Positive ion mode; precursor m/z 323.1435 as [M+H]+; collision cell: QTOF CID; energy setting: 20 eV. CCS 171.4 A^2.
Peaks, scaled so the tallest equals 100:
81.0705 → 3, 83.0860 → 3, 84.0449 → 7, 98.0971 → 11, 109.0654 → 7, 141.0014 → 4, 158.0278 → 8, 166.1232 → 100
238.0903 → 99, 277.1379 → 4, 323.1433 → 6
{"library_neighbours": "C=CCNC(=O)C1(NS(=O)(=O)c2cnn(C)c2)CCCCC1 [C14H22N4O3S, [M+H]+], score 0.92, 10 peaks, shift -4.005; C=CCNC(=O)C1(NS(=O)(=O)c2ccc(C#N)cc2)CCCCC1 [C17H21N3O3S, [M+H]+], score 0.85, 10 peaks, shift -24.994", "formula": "C16H22N2O3S", "precursor_ion": "C16H23N2O3S+", "fragments": "277.1379 C15H21N2OS+, 238.0903 C12H16NO2S+, 166.1232 C10H16NO+, 158.0278 C6H8NO2S+, 141.0014 C6H5O2S+, 109.0654 C7H9O+, 98.0971 C6H12N+, 84.0449 C4H6NO+", "groups": "amide, sulfonamide, benzene ring", "smiles": "C1CCCCC1(NS(=O)(=O)c1ccccc1)C(=O)NCC=C"}
